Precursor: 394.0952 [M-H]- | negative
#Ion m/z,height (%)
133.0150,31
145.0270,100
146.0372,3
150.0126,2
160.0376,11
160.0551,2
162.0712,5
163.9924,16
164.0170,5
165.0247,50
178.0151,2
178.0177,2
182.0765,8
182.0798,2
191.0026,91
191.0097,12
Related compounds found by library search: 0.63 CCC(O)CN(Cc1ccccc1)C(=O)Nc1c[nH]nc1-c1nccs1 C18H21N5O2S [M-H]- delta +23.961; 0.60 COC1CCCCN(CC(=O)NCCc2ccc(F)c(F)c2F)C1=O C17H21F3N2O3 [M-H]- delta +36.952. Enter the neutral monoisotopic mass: 395.1028. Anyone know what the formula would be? C17H16F3N5OS. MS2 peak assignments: 191.0026 C7H3N4OS-; 145.0270 C7H4F3-. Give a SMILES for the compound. CC(c1cccc(C(F)(F)F)c1)N(C)C(=O)Nc1c[nH]nc1-c1nccs1. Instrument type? Bruker timsTOF Pro 2. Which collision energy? 40 eV. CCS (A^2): 190.1.
